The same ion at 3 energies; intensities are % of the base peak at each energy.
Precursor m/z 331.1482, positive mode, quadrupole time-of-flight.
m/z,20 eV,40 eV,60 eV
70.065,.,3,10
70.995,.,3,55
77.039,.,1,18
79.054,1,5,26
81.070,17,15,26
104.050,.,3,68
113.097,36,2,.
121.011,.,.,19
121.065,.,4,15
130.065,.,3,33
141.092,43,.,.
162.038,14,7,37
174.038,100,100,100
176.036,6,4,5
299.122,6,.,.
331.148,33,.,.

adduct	[M+H]+
formula	C18H22N2O2S
smiles	COCCC1(C(=O)NCc2cnc(-c3ccccc3)s2)CCC1
name	1-(2-methoxyethyl)-N-[(2-phenyl-1,3-thiazol-5-yl)methyl]cyclobutane-1-carboxamide
